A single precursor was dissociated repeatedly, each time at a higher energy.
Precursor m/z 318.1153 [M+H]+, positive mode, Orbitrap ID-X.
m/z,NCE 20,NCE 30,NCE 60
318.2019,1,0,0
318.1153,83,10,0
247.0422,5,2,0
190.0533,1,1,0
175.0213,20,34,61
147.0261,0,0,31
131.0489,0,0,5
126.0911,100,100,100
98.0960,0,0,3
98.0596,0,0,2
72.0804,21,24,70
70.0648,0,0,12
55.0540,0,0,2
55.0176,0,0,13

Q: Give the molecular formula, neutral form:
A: C17H19NO3S
Q: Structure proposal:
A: O=C(CCS(=O)(=O)c1ccc2ccccc2c1)N1CCCC1
Q: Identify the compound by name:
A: 2-naphthyl 3-oxo-3-(1-pyrrolidinyl)propyl sulfone
